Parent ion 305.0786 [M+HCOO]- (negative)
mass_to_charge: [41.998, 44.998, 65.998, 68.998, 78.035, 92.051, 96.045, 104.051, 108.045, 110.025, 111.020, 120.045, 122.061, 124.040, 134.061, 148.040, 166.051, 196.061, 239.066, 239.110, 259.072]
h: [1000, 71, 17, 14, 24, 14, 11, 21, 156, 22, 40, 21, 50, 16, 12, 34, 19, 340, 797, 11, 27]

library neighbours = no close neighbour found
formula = C10H13FN2O5
fragments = 239.066 C10H11N2O5-, 196.061 C9H10NO4-, 111.020 C4H3N2O2-, 41.998 CNO-
smiles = CC1(F)C(O)C(CO)OC1n1ccc(=O)[nH]c1=O
instrument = Orbitrap ID-X, MSn scans merged into one pseudo-MS2
collision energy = NCE 15/20/40/60 merged
